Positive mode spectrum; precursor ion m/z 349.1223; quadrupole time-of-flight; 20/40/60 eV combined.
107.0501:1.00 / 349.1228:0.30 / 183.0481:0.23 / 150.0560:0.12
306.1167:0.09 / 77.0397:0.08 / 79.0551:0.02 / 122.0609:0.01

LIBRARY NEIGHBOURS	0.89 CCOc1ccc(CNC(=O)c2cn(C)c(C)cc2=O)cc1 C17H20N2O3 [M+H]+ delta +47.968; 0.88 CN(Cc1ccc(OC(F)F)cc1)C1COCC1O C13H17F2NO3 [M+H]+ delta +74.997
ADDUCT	[M+H]+
FORMULA	C17H20N2O4S
FRAGMENTS	183.0481 C9H11O2S+; 150.0560 C8H8NO2+; 107.0501 C7H7O+
DIAGNOSTIC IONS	77.0397 = phenyl
NAME	2-(cyclopropylmethyl)-N-{[4-(ethanesulfonyl)phenyl]methyl}-1,3-oxazole-4-carboxamide
SMILES	CCS(=O)(=O)c1ccc(CNC(=O)c2coc(CC3CC3)n2)cc1
